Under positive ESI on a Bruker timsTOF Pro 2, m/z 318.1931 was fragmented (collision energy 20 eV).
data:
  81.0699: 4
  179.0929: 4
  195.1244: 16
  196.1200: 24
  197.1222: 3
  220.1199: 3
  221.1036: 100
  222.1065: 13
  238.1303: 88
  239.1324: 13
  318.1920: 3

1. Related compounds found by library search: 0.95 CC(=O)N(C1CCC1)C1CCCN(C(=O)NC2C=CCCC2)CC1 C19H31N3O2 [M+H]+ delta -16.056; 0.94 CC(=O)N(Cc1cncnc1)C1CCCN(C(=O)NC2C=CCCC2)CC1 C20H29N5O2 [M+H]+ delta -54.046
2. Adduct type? [M+H]+
3. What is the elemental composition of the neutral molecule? C16H23N5O2
4. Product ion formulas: 238.1303 C10H16N5O2+, 221.1036 C10H13N4O2+, 196.1200 C8H14N5O+, 195.1244 C9H15N4O+, 81.0699 C6H9+
5. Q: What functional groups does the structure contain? amide, urea, pyrrolidine, pyrazole
6. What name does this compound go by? N-(cyclohex-2-en-1-yl)-3-(3-acetamido-1H-pyrazol-1-yl)pyrrolidine-1-carboxamide
7. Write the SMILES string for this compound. CC(=O)Nc1ccn(C2CCN(C(=O)NC3C=CCCC3)C2)n1
